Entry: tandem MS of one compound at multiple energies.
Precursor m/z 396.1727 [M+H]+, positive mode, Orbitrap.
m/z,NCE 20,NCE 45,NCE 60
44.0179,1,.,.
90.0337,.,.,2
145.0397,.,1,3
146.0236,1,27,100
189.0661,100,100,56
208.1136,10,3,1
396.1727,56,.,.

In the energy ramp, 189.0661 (C10H9N2O2+) starts as the base peak and 146.0236 (C8H4NO2+) ends as it.
FRAGMENTS: 208.1136 C12H15FNO+, 189.0661 C10H9N2O2+, 146.0236 C8H4NO2+
FORMULA: C22H22FN3O3
CLASS: Organooxygen compounds / Carbonyl compounds
SMILES: c1cccc2[nH]c(=O)n(CCN3CCC(C(=O)c4ccc(F)cc4)CC3)c(=O)c12
NAME: Ketanserin
